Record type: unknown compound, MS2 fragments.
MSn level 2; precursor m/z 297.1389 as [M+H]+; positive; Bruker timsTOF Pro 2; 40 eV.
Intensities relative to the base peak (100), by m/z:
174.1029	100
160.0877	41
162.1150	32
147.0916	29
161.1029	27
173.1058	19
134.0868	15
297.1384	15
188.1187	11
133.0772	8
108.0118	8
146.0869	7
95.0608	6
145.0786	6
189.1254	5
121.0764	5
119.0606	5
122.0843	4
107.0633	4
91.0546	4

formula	C13H20N4O2S
smiles	CN(C)S(=O)(=O)N1C2C=C(c3ccnn3C)CC1CC2
